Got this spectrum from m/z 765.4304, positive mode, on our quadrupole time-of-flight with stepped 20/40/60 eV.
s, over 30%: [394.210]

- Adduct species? [2M+Na]+
- What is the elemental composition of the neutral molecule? C21H29N3O3
- Which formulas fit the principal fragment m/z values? 394.210 C21H29N3NaO3+
